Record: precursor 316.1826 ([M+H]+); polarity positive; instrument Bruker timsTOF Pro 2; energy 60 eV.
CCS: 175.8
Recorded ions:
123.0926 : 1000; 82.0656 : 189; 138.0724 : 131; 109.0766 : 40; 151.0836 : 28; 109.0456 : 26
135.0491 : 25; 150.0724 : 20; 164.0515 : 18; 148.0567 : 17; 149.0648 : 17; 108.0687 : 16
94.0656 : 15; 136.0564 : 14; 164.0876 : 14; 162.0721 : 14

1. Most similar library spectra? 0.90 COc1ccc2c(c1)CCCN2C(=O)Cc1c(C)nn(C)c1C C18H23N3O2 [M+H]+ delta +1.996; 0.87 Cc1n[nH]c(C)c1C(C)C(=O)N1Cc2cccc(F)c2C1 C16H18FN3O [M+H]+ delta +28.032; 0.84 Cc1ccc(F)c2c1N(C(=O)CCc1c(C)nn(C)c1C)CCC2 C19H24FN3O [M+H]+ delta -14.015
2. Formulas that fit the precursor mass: C15H23F2N3O2 (-1.6 ppm), C18H22FN3O (+2.0 ppm), C11H19F2N9 (+6.9 ppm); 22 CHNOPSFCl formulas within 10 ppm
3. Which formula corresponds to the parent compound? C18H22FN3O
4. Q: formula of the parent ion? C18H23FN3O+
5. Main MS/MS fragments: 138.0724 C8H9FN+; 82.0656 C5H8N+
6. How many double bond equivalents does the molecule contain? 9
7. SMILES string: Cc1ccc(F)c2c1N(C(=O)Cc1c(C)nn(C)c1C)CCC2
